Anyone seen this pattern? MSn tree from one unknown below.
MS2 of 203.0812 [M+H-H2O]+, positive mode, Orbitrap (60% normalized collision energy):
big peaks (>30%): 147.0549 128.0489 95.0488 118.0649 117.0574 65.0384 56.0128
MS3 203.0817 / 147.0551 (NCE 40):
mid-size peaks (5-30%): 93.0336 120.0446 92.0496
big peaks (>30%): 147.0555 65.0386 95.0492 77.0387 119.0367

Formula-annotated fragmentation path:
C11H11N2O2+, minus C3H4O gives C8H7N2O+
FORMULA: C11H12N2O3
SMILES: O=C(O)c1cccc(N2CCCNC2=O)c1
